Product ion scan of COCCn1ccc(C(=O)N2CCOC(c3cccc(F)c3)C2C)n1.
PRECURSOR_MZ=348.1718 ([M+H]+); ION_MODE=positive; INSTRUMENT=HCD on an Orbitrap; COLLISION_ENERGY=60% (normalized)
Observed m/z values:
High, 30-100% at m/z 59.0489 [C3H7O+], 95.0236 [C4H3N2O+], 131.0601, 171.0763.
Mid, 5-30% at m/z 84.0805 [C5H10N+], 113.0343, 147.0915, 152.0816 [C7H10N3O+], 153.0655 [C7H9N2O2+], 159.0551 [C9H7N2O+], 176.1315.
Low, 0-5% at m/z 93.0444 [C5H5N2+], 109.0451 [C7H6F+], 115.0542 [C9H7+], 121.0390 [C6H5N2O+].
